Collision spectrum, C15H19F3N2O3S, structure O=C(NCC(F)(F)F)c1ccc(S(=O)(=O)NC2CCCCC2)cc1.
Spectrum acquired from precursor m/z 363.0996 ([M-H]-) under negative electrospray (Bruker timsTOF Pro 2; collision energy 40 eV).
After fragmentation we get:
productMz = [92.051, 103.995, 124.001, 139.994, 149.028, 162.060, 174.128, 176.039, 211.125, 238.090, 239.119, 257.109, 259.125, 279.130, 299.137, 323.086]
ab = [16, 61, 8, 16, 8, 38, 40, 13, 100, 72, 43, 18, 61, 13, 41, 17]
assignment = ["", "C3F2NO-", "C3HF3NO-", "", "", "C6H12NO2S-", "", "", "", "C12H16NO2S-", "", "", "", "", "", "C15H16FN2O3S-"]
